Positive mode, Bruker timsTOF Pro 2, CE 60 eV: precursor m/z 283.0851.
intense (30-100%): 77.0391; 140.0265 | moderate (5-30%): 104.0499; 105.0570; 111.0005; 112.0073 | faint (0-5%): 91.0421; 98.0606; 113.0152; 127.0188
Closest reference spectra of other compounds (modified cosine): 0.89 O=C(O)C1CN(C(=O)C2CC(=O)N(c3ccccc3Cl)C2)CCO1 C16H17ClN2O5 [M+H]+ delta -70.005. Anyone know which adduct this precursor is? [M+H]+. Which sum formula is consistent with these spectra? C13H15ClN2O3. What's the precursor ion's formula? C13H16ClN2O3+. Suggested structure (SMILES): c1ccc(Cl)c(NCC(=O)NC2CC(C(=O)O)C2)c1.
